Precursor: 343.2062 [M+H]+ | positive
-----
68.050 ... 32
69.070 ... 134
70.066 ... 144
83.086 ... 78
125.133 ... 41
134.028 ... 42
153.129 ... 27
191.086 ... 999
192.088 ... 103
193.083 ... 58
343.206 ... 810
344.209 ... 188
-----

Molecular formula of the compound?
C17H30N2O3S
Q: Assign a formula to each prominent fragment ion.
134.028 C4H8NO2S+, 125.133 C9H17+, 83.086 C6H11+, 70.066 C4H8N+, 69.070 C5H9+, 68.050 C4H6N+
Inferred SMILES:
C1CC(CC(=O)N2CCC(S(=O)(=O)NC3CC3)C2)CC(C)(C)C1
Instrument:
Bruker timsTOF Pro 2
Which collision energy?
20/40/60 eV combined
Collision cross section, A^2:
185.5
